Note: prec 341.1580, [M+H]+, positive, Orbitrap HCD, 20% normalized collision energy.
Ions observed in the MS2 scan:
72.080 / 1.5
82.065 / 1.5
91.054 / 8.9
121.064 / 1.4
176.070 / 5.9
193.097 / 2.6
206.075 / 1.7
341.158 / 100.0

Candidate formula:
C16H19F3N4O
What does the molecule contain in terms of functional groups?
tertiary amine, benzene ring, piperidine, trifluoromethyl
Propose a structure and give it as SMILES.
Cn1c(C(F)(F)F)nn(C2CCN(Cc3ccccc3)CC2)c1=O
